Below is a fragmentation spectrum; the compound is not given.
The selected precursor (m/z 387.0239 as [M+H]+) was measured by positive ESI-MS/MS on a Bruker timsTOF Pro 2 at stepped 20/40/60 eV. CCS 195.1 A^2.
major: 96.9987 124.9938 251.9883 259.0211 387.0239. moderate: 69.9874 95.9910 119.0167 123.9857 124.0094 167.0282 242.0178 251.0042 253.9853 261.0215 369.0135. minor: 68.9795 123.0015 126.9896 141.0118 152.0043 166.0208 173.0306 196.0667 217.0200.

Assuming [M+H]+, subtracting the adduct gives 387.0239 - 1.0073 = 386.0166 Da for the neutral.
Formula: C15H15ClN2O4S2, +1.2 ppm, RDBE 9 (one of 233 candidates at 10 ppm).
Can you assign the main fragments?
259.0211 C9H11N2O3S2+, loss of C6H5ClO
251.9883 C11H7ClNO2S+, loss of C4H9NO2S
167.0282 C7H7N2OS+, loss of C8H9ClO3S
124.0094 C5H4N2S+, loss of C10H12ClO4S
96.9987 C4H3NS+, loss of C11H13ClNO4S
Taken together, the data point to 2-[(4-chlorophenoxy)methyl]-N-(1,1-dioxo-1lambda6-thiolan-3-yl)-1,3-thiazole-4-carboxamide (C15H15ClN2O4S2; c1cc(OCc2nc(C(=O)NC3CCS(=O)(=O)C3)cs2)ccc1Cl).
A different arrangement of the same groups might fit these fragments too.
